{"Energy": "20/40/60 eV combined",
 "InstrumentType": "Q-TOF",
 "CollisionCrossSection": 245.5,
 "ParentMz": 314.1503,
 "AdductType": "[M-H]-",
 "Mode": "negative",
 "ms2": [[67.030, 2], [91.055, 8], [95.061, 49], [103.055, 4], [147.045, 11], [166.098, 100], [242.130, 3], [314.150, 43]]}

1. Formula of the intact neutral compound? C17H21N3O3
2. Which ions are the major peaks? 166.098 C8H12N3O-; 147.045 C9H7O2-; 103.055 C8H7-; 95.061 C5H7N2-; 91.055 C7H7-
3. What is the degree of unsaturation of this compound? 9
4. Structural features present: carboxylic acid, amide, benzene ring, pyrazole
5. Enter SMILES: C(c1ccccc1)C(C(=O)O)N(CC)C(=O)c1cnn(CC)c1
